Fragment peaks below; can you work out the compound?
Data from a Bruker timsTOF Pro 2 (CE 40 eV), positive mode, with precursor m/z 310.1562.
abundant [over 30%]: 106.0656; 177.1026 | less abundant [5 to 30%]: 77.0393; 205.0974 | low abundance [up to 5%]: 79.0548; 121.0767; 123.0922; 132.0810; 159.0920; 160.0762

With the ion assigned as [M+H]+, the free molecule has mass 310.1562 - 1.0073 = 309.1489.
Mass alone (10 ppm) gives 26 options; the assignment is C18H19N3O2, error +3.9 ppm, RDBE 11.
Identify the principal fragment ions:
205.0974 C11H13N2O2+, loss of C7H7N
177.1026 C10H13N2O+, loss of C8H7NO
106.0656 C7H8N+, loss of C11H12N2O2
79.0548 C6H7+, loss of C12H13N3O2
77.0393 C6H5+, loss of C12H15N3O2; phenyl
In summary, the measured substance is Cc1ccc(CNC(=O)C2CC(=O)N(c3ccccc3)C2)cn1, of composition C18H19N3O2.
Closely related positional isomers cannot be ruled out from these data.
